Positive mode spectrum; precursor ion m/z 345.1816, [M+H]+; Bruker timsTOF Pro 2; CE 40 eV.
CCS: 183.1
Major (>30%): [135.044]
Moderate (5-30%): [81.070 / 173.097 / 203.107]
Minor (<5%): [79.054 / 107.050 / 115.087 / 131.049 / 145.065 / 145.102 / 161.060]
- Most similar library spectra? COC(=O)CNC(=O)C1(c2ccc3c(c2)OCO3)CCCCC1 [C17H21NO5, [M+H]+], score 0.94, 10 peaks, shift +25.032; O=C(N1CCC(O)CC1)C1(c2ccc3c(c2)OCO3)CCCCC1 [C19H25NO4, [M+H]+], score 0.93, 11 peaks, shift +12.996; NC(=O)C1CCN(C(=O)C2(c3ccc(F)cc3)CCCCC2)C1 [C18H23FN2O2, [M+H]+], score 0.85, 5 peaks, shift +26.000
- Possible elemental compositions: C12H24N8O2S (+0.1 ppm), C19H24N2O4 (+2.1 ppm), C11H28N4O6S (+4.0 ppm), C9H23ClF2N10 (-6.0 ppm); 53 CHNOPSFCl formulas within 10 ppm
- Formula: C19H24N2O4
- Give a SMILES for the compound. O=C1NCCCC1NC(=O)C1(c2ccc3c(c2)OCO3)CCCCC1
- What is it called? 1-(1,3-dioxaindan-5-yl)-N-(2-oxopiperidin-3-yl)cyclohexane-1-carboxamide
